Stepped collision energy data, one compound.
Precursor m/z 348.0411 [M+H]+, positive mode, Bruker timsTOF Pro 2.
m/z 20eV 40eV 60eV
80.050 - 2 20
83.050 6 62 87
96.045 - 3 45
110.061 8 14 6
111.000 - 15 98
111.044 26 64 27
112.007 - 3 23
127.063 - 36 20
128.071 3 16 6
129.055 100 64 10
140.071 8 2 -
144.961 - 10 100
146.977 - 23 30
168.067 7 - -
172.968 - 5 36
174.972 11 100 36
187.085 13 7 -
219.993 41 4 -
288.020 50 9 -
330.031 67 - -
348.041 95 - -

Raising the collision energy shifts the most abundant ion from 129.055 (C6H9O3+) to 144.961 (C6H3Cl2+).
Q: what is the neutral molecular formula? C14H15Cl2NO5. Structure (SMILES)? O=C(O)CC1(NC(=O)COc2ccc(Cl)cc2Cl)CCOC1.
